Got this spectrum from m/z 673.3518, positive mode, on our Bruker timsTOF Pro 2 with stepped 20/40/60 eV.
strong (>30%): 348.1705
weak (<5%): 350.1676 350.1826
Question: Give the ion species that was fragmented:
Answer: [2M+Na]+
Question: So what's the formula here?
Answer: C16H27N3O2S
